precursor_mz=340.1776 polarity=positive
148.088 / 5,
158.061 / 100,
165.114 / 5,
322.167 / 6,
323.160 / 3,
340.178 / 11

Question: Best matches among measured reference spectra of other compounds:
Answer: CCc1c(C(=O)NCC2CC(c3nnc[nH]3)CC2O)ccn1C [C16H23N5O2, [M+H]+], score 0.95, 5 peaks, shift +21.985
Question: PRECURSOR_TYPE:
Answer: [M+H]+
Question: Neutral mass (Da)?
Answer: 339.1695
Question: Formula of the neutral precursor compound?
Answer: C18H21N5O2
Question: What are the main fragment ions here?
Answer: 322.167 C18H20N5O+, 165.114 C8H13N4+, 158.061 C10H8NO+, 148.088 C8H10N3+
Question: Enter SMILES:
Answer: O=C(NCC1CC(c2nnc[nH]2)CC1O)c1cn(C)c2ccccc12
Question: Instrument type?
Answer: Bruker timsTOF Pro 2
Question: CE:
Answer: 20 eV
Question: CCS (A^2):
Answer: 184.7
